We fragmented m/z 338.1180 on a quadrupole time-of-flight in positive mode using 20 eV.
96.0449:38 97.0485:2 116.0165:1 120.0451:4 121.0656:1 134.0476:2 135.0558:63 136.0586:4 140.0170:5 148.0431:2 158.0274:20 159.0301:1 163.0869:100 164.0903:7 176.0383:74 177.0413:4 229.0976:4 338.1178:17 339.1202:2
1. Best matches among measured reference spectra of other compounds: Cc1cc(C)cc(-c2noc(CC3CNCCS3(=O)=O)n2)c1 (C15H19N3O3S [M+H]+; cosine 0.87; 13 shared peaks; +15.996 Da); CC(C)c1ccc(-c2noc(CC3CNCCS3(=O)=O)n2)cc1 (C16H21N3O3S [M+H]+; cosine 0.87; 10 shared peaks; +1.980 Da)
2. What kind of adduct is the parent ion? [M+H]+
3. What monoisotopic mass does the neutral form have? 337.1096
4. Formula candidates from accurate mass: C15H19N3O4S (+3.3 ppm), C9H21F2N3O6S (-3.5 ppm), C16H20FN3S2 (+7.3 ppm); 69 CHNOPSFCl formulas within 10 ppm
5. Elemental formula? C15H19N3O4S
6. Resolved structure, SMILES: CCOc1ccccc1-c1noc(CC2CNCCS2(=O)=O)n1
